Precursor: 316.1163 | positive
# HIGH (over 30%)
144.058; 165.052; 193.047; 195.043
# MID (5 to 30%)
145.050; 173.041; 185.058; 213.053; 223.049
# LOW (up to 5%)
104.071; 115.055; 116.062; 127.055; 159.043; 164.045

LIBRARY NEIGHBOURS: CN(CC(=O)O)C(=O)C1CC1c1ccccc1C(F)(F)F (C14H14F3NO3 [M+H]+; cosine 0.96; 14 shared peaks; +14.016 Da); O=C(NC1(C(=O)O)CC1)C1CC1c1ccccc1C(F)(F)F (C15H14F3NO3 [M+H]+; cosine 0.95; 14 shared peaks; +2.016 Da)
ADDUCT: [M+H]+
CANDIDATE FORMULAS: C10H22FN3O3S2 (+1.1 ppm), C11H22ClNO7 (+1.7 ppm), C15H16F3NO3 (+2.5 ppm), C15H22ClNO2S (+9.7 ppm); 48 CHNOPSFCl formulas within 10 ppm
FORMULA: C15H16F3NO3
FRAGMENTS: 213.053 C11H8F3O+; 195.043 C11H6F3+; 185.058 C10H8F3+; 127.055 C10H7+; 116.062 C9H8+; 104.071 C4H10NO2+
SMILES: FC(F)(F)c1ccccc1C1CC1C(=O)N(C)C(C)C(=O)O
INSTRUMENT: Bruker timsTOF Pro 2
COLLISION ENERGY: 40 eV
CCS: 164.1
